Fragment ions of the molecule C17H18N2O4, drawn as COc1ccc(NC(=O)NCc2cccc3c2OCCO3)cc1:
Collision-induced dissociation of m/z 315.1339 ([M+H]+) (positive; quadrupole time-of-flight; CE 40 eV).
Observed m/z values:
m/z=149.060, I=100 = C9H9O2+
m/z=121.065, I=5 = C8H9O+
m/z=107.049, I=3 = C7H7O+
m/z=105.034, I=6 = C7H5O+
m/z=103.054, I=6 = C8H7+
m/z=93.070, I=5 = C7H9+
m/z=91.055, I=5 = C7H7+
m/z=77.039, I=6 = C6H5+
